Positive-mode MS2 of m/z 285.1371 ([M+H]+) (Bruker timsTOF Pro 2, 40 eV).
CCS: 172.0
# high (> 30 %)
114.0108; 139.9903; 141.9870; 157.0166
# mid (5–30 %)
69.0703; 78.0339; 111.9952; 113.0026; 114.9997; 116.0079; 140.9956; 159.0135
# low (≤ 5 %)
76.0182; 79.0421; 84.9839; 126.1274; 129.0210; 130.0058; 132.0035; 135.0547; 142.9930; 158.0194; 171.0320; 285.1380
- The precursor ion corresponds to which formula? C14H22ClN2O2+
- Fragmentation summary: 157.0166 C6H6ClN2O+; 139.9903 C6H3ClNO+; 114.0108 C5H5ClN+
- What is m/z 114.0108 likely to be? C5H5ClN+
- Formula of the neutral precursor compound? C14H21ClN2O2
- Structure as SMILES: CCC(CC)(CCO)CNC(=O)c1ccncc1Cl
